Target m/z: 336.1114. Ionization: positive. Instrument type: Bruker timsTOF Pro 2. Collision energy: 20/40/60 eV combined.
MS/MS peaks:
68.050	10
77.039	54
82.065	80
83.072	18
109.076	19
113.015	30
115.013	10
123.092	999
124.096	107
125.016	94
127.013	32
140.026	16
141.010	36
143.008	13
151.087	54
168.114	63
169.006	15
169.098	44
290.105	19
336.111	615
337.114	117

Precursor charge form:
[M+H]+
What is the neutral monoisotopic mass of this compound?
335.1037
Write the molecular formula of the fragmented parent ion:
C16H19ClN3O3+
Any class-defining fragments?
125.016 = chlorobenzyl, 77.039 = phenyl
Identify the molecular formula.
C16H18ClN3O3
Enter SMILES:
C(NC(=O)Cc1c(C)nn(C)c1C)(C(=O)O)c1ccc(Cl)cc1
